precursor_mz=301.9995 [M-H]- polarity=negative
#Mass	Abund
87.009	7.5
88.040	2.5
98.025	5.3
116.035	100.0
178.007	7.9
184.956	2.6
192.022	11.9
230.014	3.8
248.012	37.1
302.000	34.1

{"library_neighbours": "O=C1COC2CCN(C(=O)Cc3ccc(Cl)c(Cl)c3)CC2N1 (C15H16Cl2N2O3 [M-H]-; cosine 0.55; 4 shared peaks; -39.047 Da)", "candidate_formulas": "C12H11Cl2NO4 (+0.9 ppm), C11H3ClFN7O (-1.3 ppm), C13H7Cl2N5 (-3.5 ppm), C10H10ClN3O4S (-4.2 ppm), C10H8Cl2FN5O (-7.3 ppm); 61 CHNOPSFCl formulas within 10 ppm", "formula": "C12H11Cl2NO4", "fragments": "248.012 C12H7ClNO3-, 192.022 C10H7ClNO-, 178.007 C9H5ClNO-, 116.035 C4H6NO3-, 87.009 C3H3O3-", "rdbe": "7", "smiles": "O=C(Cc1c(Cl)cccc1Cl)N1CC(O)(C(=O)O)C1", "name": "1-[2-(2,6-dichlorophenyl)acetyl]-3-hydroxyazetidine-3-carboxylic acid", "instrument": "Bruker timsTOF Pro 2", "collision_energy": "stepped 20/40/60 eV", "ccs": "168.2"}
